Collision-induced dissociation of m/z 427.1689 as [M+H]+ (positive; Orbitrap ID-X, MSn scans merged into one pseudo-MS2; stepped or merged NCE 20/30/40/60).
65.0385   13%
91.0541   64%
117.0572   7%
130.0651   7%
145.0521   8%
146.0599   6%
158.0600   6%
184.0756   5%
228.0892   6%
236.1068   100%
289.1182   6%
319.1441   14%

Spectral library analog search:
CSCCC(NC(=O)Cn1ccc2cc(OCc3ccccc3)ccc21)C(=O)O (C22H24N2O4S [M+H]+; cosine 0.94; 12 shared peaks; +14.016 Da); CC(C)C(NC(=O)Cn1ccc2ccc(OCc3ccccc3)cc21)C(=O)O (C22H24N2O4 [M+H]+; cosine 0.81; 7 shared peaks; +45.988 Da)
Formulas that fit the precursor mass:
C16H31F4O4PS (-0.1 ppm), C23H26N2O4S (+0.7 ppm), C14H30Cl2F2N4O4 (+1.0 ppm), C11H26F4N8OS2 (+2.1 ppm), C18H26F4N2O3S (+3.7 ppm); 98 CHNOPSFCl formulas within 5 ppm
Top-ranked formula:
C23H26N2O4S
DBE:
12
Compound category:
Carboxylic acids and derivatives / Amino acids, peptides, and analogues
Notes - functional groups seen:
ester, amide, methoxy, thioether, benzene ring, indole
Structure, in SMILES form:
COC(=O)C(CCSC)NC(=O)Cn1ccc2cc(OCc3ccccc3)ccc21
